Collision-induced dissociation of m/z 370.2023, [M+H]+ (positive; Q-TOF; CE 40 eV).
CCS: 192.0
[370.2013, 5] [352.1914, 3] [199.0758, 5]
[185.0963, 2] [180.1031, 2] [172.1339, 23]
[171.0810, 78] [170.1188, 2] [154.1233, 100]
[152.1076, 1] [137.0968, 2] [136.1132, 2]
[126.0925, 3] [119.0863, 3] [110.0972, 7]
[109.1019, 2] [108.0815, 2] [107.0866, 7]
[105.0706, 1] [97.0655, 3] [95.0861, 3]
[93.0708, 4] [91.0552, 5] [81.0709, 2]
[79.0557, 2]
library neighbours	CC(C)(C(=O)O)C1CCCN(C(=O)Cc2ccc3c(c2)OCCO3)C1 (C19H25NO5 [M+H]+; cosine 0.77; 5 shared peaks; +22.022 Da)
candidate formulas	C16H33Cl2N3O2 (+0.1 ppm), C22H27NO4 (+2.7 ppm), C13H32N5O3PS (-3.6 ppm); 43 CHNOPSFCl formulas within 10 ppm
formula	C22H27NO4
diagnostic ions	91.0552 = benzyl/tropylium
groups	amide; alcohol; benzene ring; piperidine; furan
smiles	O=C(Cc1coc2cc3c(cc12)CCC3)N1CC(O)CC2(CCOCC2)C1
